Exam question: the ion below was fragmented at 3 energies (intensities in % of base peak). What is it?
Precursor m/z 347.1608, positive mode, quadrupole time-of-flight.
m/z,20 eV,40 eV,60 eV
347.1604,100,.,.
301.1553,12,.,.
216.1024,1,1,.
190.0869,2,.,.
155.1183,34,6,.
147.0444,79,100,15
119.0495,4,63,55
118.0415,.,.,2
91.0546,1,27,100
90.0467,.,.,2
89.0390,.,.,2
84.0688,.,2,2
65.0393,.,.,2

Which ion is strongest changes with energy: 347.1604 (C18H23N2O5+) at the low end, 91.0546 (C7H7+) at the high end.
Anyone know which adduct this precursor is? [M+H]+. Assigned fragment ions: 301.1553 C17H21N2O3+, 155.1183 C8H15N2O+, 147.0444 C9H7O2+, 119.0495 C8H7O+, 91.0546 C7H7+. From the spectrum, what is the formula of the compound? C18H22N2O5. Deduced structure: O=C(c1ccc2c(c1)COC2)N1CCN(C2(C(=O)O)CCOC2)CC1. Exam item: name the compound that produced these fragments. 3-[4-(1,3-dihydro-2-benzofuran-5-carbonyl)piperazin-1-yl]oxolane-3-carboxylic acid.
